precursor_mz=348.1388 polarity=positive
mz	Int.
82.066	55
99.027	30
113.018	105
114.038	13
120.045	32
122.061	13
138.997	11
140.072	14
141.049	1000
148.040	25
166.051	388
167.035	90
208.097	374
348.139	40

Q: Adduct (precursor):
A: [M+H]+
Q: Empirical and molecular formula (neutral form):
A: C17H21N3O3S
Q: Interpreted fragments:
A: 208.097 C11H14NO3+, 166.051 C8H8NO3+, 141.049 C6H9N2S+
Q: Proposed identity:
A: propan-2-yl 5-[(4-cyclopropyl-1,3-thiazol-2-yl)carbamoyl]-2,4-dimethyl-1H-pyrrole-3-carboxylate
Q: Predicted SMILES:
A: Cc1[nH]c(C(=O)Nc2nc(C3CC3)cs2)c(C)c1C(=O)OC(C)C
Q: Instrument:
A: Bruker timsTOF Pro 2
Q: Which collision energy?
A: 20/40/60 eV combined
Q: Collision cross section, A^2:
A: 189.9
